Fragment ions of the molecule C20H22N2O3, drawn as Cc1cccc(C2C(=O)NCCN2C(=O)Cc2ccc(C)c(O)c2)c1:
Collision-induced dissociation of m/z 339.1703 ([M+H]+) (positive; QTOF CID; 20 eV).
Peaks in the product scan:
"mz","Rel. Int. %","annotation"
"192.102","100","C11H14NO2+"
"311.176","90","C19H23N2O2+"
"339.171","66","C20H23N2O3+"
"247.108","37","C13H15N2O3+"
"191.118","34","C11H15N2O+"
"99.056","33","C4H7N2O+"
"121.065","27","C8H9O+"
"163.124","15","C10H15N2+"
"229.098","13","C13H13N2O2+"
"120.081","7","C8H10N+"
"294.149","7","C19H20NO2+"
"268.134","4","C17H18NO2+"
"149.060","3","C9H9O2+"
"322.144","3","C20H20NO3+"
"219.114","2","C12H15N2O2+"
"293.166","2","C19H21N2O+"
Collision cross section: 187.4
